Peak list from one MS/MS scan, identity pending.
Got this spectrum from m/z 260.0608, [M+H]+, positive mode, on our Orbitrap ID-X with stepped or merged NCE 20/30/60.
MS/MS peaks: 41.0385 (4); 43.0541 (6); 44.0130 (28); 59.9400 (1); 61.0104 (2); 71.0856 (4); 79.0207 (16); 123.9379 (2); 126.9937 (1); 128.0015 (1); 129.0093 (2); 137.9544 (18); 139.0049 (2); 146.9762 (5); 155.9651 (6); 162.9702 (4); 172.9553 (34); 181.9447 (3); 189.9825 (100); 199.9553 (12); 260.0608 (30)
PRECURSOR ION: C12H16Cl2NO+
FORMULA: C12H15Cl2NO
RDBE: 5
GROUPS: amide; benzene ring; aryl chloride
SMILES: CCCC(C)NC(=O)c1ccc(Cl)c(Cl)c1
